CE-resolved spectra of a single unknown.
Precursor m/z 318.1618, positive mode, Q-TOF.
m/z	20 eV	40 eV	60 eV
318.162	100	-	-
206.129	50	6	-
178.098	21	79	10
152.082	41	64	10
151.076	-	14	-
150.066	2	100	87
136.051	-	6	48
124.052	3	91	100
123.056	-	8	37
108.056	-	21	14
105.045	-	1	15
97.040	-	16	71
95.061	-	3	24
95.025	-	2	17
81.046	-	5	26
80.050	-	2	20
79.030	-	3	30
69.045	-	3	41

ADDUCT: [M+H]+
FRAGMENTS: 206.129 C11H16N3O+; 178.098 C9H12N3O+; 150.066 C7H8N3O+; 123.056 C6H7N2O+; 108.056 C5H6N3+; 105.045 C6H5N2+; 97.040 C4H5N2O+; 95.061 C5H7N2+
FORMULA: C17H20FN3O2
SMILES: n1ccnc(OCC)c1N1CCC(Oc2ccc(F)cc2)CC1
